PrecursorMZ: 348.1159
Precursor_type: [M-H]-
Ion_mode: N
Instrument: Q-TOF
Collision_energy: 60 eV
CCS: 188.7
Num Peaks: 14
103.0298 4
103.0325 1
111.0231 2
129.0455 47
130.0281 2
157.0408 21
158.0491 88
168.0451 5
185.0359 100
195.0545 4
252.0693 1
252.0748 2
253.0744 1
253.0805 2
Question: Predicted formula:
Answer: C20H16FN3O2
Question: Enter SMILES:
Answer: N#CCCCC(=O)Nc1ccc(Oc2ccc(F)cc2)c2ccncc12
Question: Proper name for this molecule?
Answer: 4-cyano-N-[5-(4-fluorophenoxy)isoquinolin-8-yl]butanamide
